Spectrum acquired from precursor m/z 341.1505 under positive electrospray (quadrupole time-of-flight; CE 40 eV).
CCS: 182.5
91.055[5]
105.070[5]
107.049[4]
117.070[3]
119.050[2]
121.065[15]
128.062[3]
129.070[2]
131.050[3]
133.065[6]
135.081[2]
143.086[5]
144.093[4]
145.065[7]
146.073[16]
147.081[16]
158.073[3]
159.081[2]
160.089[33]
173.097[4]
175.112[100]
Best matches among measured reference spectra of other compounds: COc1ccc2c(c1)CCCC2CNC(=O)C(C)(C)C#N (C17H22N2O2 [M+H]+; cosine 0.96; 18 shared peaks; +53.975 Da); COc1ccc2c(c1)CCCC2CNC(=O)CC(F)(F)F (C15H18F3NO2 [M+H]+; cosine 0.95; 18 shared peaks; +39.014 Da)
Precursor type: [M+H]+
Monoisotopic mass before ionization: 340.1423
Molecular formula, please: C19H20N2O4
Identify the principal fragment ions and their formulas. 175.112 C12H15O+; 160.089 C11H12O+; 147.081 C10H11O+; 146.073 C10H10O+; 145.065 C10H9O+; 133.065 C9H9O+; 121.065 C8H9O+; 91.055 C7H7+
Output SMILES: COc1ccc2c(c1)CCCC2CNC(=O)c1cccc(C(=O)O)n1
Exam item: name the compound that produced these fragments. 6-{[(6-methoxy-1,2,3,4-tetrahydronaphthalen-1-yl)methyl]carbamoyl}pyridine-2-carboxylic acid
